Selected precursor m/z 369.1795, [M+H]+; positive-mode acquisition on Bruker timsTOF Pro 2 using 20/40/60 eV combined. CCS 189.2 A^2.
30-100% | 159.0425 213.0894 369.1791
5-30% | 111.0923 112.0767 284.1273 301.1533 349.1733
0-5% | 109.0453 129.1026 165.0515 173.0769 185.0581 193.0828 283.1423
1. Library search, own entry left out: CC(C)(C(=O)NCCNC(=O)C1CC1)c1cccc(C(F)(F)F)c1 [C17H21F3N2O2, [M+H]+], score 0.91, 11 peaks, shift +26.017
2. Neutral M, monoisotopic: 368.1712
3. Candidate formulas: C14H29FN4O2S2 (+1.7 ppm), C19H23F3N2O2 (+2.9 ppm), C10H25N8O5P (+10.0 ppm); 67 CHNOPSFCl formulas within 10 ppm
4. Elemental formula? C19H23F3N2O2
5. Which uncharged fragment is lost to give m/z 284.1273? C4H7NO
6. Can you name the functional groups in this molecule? amide; benzene ring; trifluoromethyl
7. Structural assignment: c1ccc(C2(C(=O)NCCNC(=O)C3CC3)CCCC2)cc1C(F)(F)F
8. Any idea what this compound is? N-[2-(cyclopropylformamido)ethyl]-1-[3-(trifluoromethyl)phenyl]cyclopentane-1-carboxamide
